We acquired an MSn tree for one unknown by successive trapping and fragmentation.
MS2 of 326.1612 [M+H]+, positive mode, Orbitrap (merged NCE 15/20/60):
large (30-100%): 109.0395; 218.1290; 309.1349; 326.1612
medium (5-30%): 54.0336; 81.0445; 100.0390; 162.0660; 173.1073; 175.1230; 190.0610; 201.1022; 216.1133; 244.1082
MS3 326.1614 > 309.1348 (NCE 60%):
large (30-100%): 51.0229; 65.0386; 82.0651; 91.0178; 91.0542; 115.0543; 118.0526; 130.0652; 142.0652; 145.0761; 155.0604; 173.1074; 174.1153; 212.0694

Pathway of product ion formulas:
C17H20N5O2+ -(H3N)-> C17H17N4O2+
FORMULA: C17H19N5O2
SMILES: c1(C(N)=O)ccc(N2CCCCC2)c(NC(=O)c2ccnnc2)c1
